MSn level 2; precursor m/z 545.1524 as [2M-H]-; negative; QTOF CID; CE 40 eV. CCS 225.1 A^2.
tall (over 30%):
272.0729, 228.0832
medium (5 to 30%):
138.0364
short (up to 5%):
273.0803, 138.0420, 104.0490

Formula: C15H12FNO3
Precursor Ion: C30H23F2N2O6-
Fragments: 272.0729 C15H11FNO3-; 228.0832 C14H11FNO-; 138.0364 C7H5FNO-; 104.0490 C7H6N-
Groups: carboxylic acid; amide; benzene ring; aryl fluoride
Smiles: O=C(O)c1cccc(CNC(=O)c2cccc(F)c2)c1
